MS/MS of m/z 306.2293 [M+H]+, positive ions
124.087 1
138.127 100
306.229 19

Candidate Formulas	C16H27N5O (+1.5 ppm), C13H28FN5O2 (-2.2 ppm), C16H35NS2 (+3.1 ppm), C14H32N3O2P (-3.9 ppm), C15H32ClN3O (-4.5 ppm)
Formula	C16H27N5O
Name	N-[(2-ethyl-5-methyl-2H-1,2,3-triazol-4-yl)methyl]-decahydroisoquinoline-1-carboxamide
Smiles	CCn1nc(C)c(CNC(=O)C2NCCC3CCCCC32)n1
Instrument	Orbitrap ID-X
Collision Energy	NCE 20
